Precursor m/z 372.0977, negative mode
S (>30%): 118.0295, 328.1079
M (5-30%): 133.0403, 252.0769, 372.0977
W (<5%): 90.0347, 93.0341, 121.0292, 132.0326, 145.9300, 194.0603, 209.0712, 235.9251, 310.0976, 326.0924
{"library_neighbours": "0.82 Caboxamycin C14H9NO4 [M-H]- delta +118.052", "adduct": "[M-H]-", "candidate_formulas": "C22H16FN3S (+0.2 ppm), C11H21F2N5O3S2 (-1.1 ppm), C16H16ClN7O2 (-1.1 ppm), C21H15N3O4 (-3.4 ppm), C24H17ClFN (+4.3 ppm); 62 CHNOPSFCl formulas within 5 ppm", "formula": "C21H15N3O4", "fragments": "328.1079 C20H14N3O2-; 252.0769 C14H10N3O2-; 93.0341 C6H5O-", "class": "Organoheterocyclic compounds > Azoles > Triazoles", "name": "Deferasirox", "smiles": "O=C(O)c1ccc(-n2nc(-c3ccccc3O)nc2-c2ccccc2O)cc1", "instrument": "Orbitrap ID-X, MSn scans merged into one pseudo-MS2", "collision_energy": "merged NCE 20/30/40/60"}
